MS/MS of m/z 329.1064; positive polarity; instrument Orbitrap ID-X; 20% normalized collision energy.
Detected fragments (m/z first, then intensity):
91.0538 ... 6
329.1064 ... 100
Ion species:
[M+H]+
Uncharged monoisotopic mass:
328.0994
Possible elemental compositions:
C15H18ClFN2O3 (+0.4 ppm), C16H16N4O2S (-0.8 ppm), C11H17ClN8S (+1.8 ppm), C13H14F2N4O4 (+2.5 ppm); 34 CHNOPSFCl formulas within 5 ppm
What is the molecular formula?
C16H16N4O2S
Best-matching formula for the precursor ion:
C16H17N4O2S+
Assign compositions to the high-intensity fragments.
91.0538 C7H7+
Do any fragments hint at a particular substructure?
91.0538 = benzyl/tropylium
DBE:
11
Compound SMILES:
Cc1nsc(N2CC3C(=O)N(Cc4ccccc4)C(=O)C3C2)n1
